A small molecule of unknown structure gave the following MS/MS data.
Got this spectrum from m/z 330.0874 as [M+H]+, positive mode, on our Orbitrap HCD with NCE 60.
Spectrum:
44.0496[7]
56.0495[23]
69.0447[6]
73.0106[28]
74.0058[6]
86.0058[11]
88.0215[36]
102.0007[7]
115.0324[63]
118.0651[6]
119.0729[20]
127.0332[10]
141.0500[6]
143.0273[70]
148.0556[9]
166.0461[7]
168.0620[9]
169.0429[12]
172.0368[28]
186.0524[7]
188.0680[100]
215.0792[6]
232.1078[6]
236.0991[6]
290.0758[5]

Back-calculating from [M+H]+, 330.0874 - 1.0073 yields a neutral mass of 329.0801 Da.
Even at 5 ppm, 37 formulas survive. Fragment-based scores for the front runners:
C12H11N9OS -1.8 ppm, 88%
C11H15N5O5S +2.2 ppm, 91%
C14H14F3N3OS -2.6 ppm, 98%
C9H20N3O6PS -2.8 ppm, 90%
C9H17F2N5O2S2 +2.9 ppm, 90%
C14H14F3N3OS accounts for m/z 290.0758 as C14H13FN3OS+, something the runner-up C11H15N5O5S cannot do.
Fragment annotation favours C14H14F3N3OS, with a -2.6 ppm error and RDBE of 8.
How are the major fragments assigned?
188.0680 C9H9F3N+, loss of C5H6N2OS
172.0368 C8H5F3N+, loss of C6H10N2OS
169.0429 C7H9N2OS+, loss of C7H6F3N
168.0620 C9H8F2N+, loss of C5H7FN2OS
143.0273 C5H7N2OS+, loss of C9H8F3N
119.0729 C8H9N+, loss of C6H6F3N2OS
115.0324 C4H7N2S+, loss of C10H8F3NO
86.0058 C3H4NS+, loss of C11H11F3N2O
56.0495 C3H6N+, loss of C11H9F3N2OS
Assigned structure O=C1CSC(N2CCN(c3cccc(C(F)(F)F)c3)CC2)=N1; molecular formula C14H14F3N3OS.
